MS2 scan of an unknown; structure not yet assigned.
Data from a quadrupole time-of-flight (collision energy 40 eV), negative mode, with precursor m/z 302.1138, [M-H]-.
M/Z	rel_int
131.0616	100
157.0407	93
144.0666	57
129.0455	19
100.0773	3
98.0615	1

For [M-H]- the neutral molecule weighs 302.1138 + 1.0073 = 303.1211.
Elemental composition C15H17N3O4 (-2.7 ppm, RDBE 9), picked from 35 formulas within 10 ppm.
Main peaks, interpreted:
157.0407 C9H5N2O-, loss of C6H11NO3
144.0666 C6H10NO3-, loss of C9H6N2O
131.0616 C8H7N2-, loss of C7H9NO4
129.0455 C8H5N2-, loss of C7H11NO4
100.0773 C5H10NO-, loss of C10H6N2O3
Fragment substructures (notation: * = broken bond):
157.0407 *C(=O)Cc1cn2ccccc2n1
144.0666 *N1CCOC(CC(=O)O)C1
131.0616 *Cc1cn2ccccc2n1
129.0455 *Cc1cn2ccccc2n1
The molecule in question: 2-[4-(2-{imidazo[1,2-a]pyridin-2-yl}acetyl)morpholin-2-yl]acetic acid (C15H17N3O4), SMILES C(=O)(Cc1cn2ccccc2n1)N1CCOC(CC(=O)O)C1.
